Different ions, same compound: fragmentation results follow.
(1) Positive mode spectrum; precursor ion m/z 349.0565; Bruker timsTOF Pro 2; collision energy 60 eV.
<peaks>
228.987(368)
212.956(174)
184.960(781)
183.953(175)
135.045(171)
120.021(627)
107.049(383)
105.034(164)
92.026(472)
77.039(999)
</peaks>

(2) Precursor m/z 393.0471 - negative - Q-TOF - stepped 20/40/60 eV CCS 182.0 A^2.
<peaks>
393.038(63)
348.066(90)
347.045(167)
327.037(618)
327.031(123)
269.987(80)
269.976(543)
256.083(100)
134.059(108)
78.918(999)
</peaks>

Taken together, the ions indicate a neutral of 348.0492 from 349.0565 as [M+H]+; 348.0489 from 393.0471 as [M+HCOO]-.
formula	C13H18BrFN2O3
fragments	from the [M+HCOO]- precursor, 269.976 C10H9BrNO3-, 78.918 Br-
smiles	COc1cc(CNC(=O)NCCCF)cc(Br)c1OC
name	1-[(3-bromo-4,5-dimethoxyphenyl)methyl]-3-(3-fluoropropyl)urea
